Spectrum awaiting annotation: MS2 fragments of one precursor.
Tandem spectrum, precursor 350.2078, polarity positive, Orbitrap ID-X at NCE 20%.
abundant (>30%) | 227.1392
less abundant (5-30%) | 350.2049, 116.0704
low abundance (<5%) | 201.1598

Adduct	[M+H]+
Formula	C18H27N3O4
Smiles	C1CN(C(=O)Nc2ccccc2OC)CCC1CNC(=O)COCC
